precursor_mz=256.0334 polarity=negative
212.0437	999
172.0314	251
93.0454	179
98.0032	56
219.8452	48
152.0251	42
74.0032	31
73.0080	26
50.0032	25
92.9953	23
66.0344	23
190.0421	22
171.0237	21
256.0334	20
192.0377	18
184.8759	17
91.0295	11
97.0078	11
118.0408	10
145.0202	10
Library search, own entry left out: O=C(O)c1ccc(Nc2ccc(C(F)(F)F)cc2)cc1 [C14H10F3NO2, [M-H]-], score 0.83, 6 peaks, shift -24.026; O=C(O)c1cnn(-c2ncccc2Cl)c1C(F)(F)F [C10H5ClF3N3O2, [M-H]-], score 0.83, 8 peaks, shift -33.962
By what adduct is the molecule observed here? [M-H]-
Possible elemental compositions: C8H17ClNO2PS (+0.2 ppm), C9H17Cl2NOS (-0.4 ppm), C5H7ClF3N7 (+1.2 ppm), C10H6F3N3O2 (-2.1 ppm); 13 CHNOPSFCl formulas within 5 ppm
Formula: C10H6F3N3O2
Which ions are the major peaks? 212.0437 C9H5F3N3-; 172.0314 C9H3FN3-; 152.0251 C9H2N3-
Putative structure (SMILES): O=C(O)c1cnn(-c2ccccn2)c1C(F)(F)F
Instrument: Orbitrap ID-X
Which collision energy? merged NCE 15/20/60
